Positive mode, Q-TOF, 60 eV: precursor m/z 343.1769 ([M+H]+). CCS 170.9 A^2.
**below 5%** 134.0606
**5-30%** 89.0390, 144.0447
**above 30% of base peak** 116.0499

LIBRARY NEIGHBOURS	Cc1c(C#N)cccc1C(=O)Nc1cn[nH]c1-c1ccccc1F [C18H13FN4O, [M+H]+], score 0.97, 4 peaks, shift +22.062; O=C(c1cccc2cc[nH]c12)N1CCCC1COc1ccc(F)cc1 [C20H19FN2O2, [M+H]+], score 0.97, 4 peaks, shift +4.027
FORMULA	C18H22N4O3
PRECURSOR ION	C18H23N4O3+
FRAGMENTS	144.0447 C9H6NO+; 116.0499 C8H6N+
RDBE	10
SMILES	COCCN1C(=O)NC2CN(C(=O)c3cccc4cc[nH]c34)CCC21
